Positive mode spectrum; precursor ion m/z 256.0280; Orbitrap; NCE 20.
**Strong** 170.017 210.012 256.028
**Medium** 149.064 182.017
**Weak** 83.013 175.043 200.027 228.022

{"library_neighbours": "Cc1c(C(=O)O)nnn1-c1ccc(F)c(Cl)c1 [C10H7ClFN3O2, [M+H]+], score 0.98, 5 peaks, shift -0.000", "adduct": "[M+H]+", "formula": "C10H7ClFN3O2", "smiles": "Cc1c(C(=O)O)nnn1-c1ccc(Cl)cc1F"}
